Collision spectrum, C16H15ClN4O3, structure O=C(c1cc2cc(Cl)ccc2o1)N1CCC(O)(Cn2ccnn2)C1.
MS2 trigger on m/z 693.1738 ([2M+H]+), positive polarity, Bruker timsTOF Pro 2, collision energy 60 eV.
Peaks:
abundant (over 30%): m/z 178.990
less abundant (5 to 30%): m/z 196.017 248.048 260.048
low abundance (up to 5%): m/z 153.012 264.043
